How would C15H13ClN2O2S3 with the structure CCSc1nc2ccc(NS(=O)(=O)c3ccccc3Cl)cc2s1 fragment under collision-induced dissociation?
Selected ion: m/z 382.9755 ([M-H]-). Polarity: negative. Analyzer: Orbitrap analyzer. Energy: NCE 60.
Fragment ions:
57.975=15
98.931=14
111.000=8 (C6H4Cl-)
174.962=100 (C6H4ClO2S-)
178.973=16
253.997=6
289.973=4
353.935=9 (C13H7ClN2O2S3-)
